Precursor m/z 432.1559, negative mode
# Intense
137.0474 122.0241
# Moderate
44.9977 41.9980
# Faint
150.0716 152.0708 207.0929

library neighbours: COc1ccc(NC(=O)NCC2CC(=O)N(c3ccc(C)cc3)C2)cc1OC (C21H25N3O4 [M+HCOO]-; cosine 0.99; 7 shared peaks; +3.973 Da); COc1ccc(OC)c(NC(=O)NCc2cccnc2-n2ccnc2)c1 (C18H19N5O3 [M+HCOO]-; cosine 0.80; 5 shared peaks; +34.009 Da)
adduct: [M+HCOO]-
candidate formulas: C17H22N7O2P (+1.1 ppm), C17H27Cl2N5O (-4.1 ppm), C17H26ClN3O5 (+4.1 ppm), C20H22FN3O4 (-4.5 ppm), C21H20F3N3O (+4.8 ppm); 51 CHNOPSFCl formulas within 5 ppm
formula: C20H22FN3O4
diagnostic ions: 41.9980 = cyanate
smiles: COc1cccc(NC(=O)NCC2CC(=O)N(c3ccc(F)cc3)C2)c1OC
instrument: Orbitrap ID-X
collision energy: 60% (normalized)
